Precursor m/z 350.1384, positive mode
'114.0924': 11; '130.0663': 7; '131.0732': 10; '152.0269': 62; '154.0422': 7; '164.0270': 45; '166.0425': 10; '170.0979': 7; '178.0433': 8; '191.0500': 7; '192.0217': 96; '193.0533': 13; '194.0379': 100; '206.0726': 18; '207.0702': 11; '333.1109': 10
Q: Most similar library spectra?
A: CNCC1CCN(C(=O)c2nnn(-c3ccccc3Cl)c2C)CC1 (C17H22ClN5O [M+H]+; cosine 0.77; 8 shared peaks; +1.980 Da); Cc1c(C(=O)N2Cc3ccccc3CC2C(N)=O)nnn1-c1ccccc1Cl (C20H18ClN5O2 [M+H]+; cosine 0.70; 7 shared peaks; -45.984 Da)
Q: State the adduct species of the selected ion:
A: [M+H]+
Q: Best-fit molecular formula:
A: C16H20ClN5O2
Q: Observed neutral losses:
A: H3N (ammonia) to 333.1109
Q: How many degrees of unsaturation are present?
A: 9
Q: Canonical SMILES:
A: Cc1c(C(=O)N2CCCOC(CN)C2)nnn1-c1ccccc1Cl
Q: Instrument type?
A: Bruker timsTOF Pro 2
Q: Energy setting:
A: 40 eV
Q: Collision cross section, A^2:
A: 183.0
